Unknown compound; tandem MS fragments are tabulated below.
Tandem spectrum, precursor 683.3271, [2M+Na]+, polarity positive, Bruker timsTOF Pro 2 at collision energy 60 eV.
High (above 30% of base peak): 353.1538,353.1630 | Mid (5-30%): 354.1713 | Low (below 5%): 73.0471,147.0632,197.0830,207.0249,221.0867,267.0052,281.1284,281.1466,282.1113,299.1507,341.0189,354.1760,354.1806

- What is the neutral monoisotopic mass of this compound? 330.1692
- Precursor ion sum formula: C34H44N8NaO6+
- From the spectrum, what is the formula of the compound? C17H22N4O3
- Equivalents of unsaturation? 9
- Detected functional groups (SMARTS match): amide; methoxy; benzene ring; morpholine
- 2D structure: CCc1n[nH]c(C2CN(C(=O)C(OC)c3ccccc3)CCO2)n1
